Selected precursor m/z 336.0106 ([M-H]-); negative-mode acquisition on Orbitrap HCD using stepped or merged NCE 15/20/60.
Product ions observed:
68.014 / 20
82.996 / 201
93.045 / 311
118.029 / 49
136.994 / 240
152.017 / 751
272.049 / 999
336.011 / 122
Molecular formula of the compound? C13H11N3O4S2. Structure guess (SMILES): C(=O)(Nc1ccccn1)C1=C(O)c2sccc2S(=O)(=O)N1C. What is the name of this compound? tenoxicam.
